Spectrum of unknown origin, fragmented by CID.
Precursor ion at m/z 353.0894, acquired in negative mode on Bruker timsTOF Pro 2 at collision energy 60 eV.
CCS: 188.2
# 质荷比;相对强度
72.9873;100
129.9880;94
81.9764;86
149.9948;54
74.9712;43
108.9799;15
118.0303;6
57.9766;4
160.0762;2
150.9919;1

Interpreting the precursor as [M-H]- gives M = 353.0894 + 1.0073, i.e. 354.0967 Da.
Mass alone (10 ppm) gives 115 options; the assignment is C15H16F2N4O2S, error +1.3 ppm, RDBE 9.
Explaining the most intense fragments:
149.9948 C3H2F2N3S-, loss of C12H13NO2
129.9880 C3HFN3S-, loss of C12H14FNO2
Structural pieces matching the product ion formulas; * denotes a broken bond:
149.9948 *Nc1nnc(C(F)F)s1
Answer: C15H16F2N4O2S, COc1ccc(C(NC(=O)Nc2nnc(C(F)F)s2)C2CC2)cc1
